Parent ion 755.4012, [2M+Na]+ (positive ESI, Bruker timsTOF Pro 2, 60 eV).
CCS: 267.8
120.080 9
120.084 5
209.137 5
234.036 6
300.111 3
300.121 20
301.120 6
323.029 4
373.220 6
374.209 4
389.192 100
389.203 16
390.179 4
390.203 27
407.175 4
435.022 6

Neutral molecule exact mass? 366.2056
Determine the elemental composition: C21H26N4O2
Interpreted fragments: 300.111 C17H15N3NaO+; 120.080 C8H10N+
RDBE: 11
Which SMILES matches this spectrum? CC(=O)Nc1c[nH]nc1C1CCCN(C(=O)C2(C)CCc3ccccc32)C1
